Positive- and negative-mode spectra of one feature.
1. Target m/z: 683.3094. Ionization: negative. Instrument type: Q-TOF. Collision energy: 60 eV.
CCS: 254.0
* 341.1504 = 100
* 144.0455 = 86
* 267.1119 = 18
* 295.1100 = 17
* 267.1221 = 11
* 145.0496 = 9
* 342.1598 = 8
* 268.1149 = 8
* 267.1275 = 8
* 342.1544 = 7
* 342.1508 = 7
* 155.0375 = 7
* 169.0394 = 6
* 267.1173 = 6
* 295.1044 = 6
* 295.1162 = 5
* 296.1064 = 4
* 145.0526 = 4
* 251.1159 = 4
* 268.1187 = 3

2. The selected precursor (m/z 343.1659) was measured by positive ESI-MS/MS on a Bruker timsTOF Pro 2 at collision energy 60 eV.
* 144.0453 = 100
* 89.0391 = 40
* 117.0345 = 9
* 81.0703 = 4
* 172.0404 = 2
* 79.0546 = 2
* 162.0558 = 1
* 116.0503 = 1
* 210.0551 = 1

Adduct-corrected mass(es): 342.1583 from 683.3094 as [2M-H]-, 342.1586 from 343.1659 as [M+H]+.
Formula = C19H22N2O4
Fragments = from the [M+H]+ precursor, 144.0453 C9H6NO+; 89.0391 C7H5+; 81.0703 C6H9+
Smiles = CCOC(=O)C1(NC(=O)c2cc3ccccc3c(=O)[nH]2)CCCCC1
